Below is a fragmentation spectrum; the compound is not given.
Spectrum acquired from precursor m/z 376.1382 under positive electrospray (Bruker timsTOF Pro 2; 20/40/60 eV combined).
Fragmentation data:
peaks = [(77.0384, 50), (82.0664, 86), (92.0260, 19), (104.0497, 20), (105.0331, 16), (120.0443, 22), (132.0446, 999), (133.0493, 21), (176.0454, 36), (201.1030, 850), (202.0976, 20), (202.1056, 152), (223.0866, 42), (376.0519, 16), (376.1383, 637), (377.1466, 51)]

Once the [M+Na]+ adduct is accounted for, M = 376.1382 - 22.9892 = 353.1490 Da.
Within 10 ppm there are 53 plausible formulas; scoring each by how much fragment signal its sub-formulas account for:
C18H19N5O3 +0.5 ppm, 98%
C16H21F2N5S +1.2 ppm, 97%
C13H20ClN9O +3.0 ppm, 98%
C12H20N9O2P +3.5 ppm, 98%
C16H16FN9 -6.5 ppm, 98%
Coverage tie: C18H19N5O3 and C16H16FN9. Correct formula C18H19N5O3, mass error +0.5 ppm, RDBE 12.
Top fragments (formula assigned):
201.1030 C12H13N2O+, loss of C6H6N3NaO2
176.0454 C8H6N3O2+, loss of C10H13N2NaO
132.0446 C8H6NO+, loss of C10H13N4NaO2
82.0664 C5H8N+, loss of C13H11N4NaO3
77.0384 C6H5+, loss of C12H14N5NaO3; phenyl
With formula C18H19N5O3, the structure that explains the spectrum is O=C(NC1CC1)c1noc(C2CCCN2Cc2nc3ccccc3o2)n1.
